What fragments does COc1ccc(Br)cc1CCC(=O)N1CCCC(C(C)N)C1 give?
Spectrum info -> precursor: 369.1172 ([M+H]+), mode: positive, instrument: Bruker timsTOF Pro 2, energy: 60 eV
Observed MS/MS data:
high (>30%): 168.9653 [C7H6Br+], 198.9760 [C8H8BrO+]. mid (5-30%): 90.0470 [C7H6+], 112.1127 [C7H14N+], 134.0727 [C9H10O+], 197.9683 [C8H7BrO+], 212.9917 [C9H10BrO+].
Ion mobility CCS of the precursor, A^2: 168.8
